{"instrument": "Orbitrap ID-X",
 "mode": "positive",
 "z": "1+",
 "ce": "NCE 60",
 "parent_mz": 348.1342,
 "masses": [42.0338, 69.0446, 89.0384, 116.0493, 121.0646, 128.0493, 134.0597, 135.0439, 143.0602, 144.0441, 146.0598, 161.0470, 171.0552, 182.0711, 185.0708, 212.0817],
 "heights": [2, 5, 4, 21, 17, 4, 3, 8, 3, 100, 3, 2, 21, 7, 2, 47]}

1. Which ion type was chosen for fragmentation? [M+H]+
2. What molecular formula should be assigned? C20H17N3O3
3. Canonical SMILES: COc1ccc(C(=O)Cn2c(-c3nnc(C)o3)cc3ccccc32)cc1
